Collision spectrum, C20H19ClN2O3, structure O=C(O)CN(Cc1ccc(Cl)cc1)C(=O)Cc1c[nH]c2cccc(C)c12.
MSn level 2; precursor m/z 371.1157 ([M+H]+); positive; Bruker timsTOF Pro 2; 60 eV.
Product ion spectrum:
m/z	Int.
89.039	10
91.054	3
99.000	4
115.054	5
117.070	2
125.016	55
129.057	3
142.065	4
143.073	12
144.081	100
156.081	5
217.089	4
218.097	4
232.113	5
CCS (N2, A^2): 188.8
